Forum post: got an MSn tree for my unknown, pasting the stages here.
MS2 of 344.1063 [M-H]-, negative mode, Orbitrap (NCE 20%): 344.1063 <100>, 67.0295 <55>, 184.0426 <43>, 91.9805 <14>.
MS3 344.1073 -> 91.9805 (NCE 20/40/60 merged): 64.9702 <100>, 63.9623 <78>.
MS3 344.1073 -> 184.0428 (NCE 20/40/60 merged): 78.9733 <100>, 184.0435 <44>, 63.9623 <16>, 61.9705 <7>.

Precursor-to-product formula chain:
C17H18N3O3S- -(C16H16N2O)-> CH2NO2S-
C17H18N3O3S- -(C9H8N2O)-> C8H10NO2S-
{"formula": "C17H19N3O3S", "smiles": "Cc1cccc(CS(=O)(=O)NCC(c2ccco2)n2cccn2)c1"}
